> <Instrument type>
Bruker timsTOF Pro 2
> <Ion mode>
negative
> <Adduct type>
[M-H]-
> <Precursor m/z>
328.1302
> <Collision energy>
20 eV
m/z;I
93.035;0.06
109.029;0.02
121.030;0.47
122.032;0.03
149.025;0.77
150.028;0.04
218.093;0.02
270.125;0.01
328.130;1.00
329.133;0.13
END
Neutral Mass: 329.1376
Formula: C17H19N3O4
Groups: amide; benzene ring; pyrazole
Name: N-{1-[(oxolan-3-yl)methyl]-1H-pyrazol-5-yl}-2,3-dihydro-1,4-benzodioxine-2-carboxamide
Smiles: O=C(Nc1ccnn1CC1CCOC1)C1COc2ccccc2O1
